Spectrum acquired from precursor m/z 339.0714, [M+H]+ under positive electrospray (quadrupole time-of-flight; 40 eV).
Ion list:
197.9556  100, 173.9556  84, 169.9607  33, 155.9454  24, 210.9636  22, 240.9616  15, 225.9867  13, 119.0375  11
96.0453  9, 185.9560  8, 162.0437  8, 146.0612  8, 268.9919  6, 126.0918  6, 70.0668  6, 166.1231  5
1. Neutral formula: C15H19BrN2O2
2. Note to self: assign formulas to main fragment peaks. 210.9636 C8H6BrNO+, 197.9556 C7H5BrNO+, 173.9556 C5H5BrNO+, 169.9607 C6H5BrN+, 155.9454 C5H3BrN+
3. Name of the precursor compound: 1-{3-[(5-bromopyridin-3-yl)oxy]pyrrolidin-1-yl}-2-cyclopropylpropan-1-one
4. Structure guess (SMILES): CC(C(=O)N1CCC(Oc2cncc(Br)c2)C1)C1CC1
